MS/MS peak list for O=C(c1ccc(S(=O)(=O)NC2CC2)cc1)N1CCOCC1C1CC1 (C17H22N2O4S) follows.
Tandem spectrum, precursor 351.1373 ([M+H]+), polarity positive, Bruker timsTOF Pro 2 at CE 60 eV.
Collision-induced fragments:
big peaks [over 30%]: 104.0264, 147.0687 | mid-size peaks [5 to 30%]: 76.0313, 115.0552, 117.0586, 121.0292, 145.0533, 160.0759 | small peaks [up to 5%]: 93.0337, 103.0419, 105.0709, 130.0662, 131.0739
